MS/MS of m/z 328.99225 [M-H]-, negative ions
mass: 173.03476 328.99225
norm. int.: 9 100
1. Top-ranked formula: C15H11BrN2O2
2. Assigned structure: N1C(=O)Cc2cc(NC(=O)c3ccc(Br)cc3)ccc21
3. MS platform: Orbitrap ID-X
4. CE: 20% (normalized)
